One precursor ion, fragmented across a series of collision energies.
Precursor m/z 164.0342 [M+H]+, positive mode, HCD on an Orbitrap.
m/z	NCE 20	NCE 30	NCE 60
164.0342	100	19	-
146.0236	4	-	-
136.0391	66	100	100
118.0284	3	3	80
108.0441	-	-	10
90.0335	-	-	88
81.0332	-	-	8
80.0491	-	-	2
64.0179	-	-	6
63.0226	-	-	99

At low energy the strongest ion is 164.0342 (C8H6NO3+), but at high energy 136.0391 (C7H6NO2+) outgrows it.
FRAGMENTS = 136.0391 C7H6NO2+, 118.0284 C7H4NO+, 90.0335 C6H4N+
FORMULA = C8H5NO3
SMILES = O=C(O)c1nccc2occc12
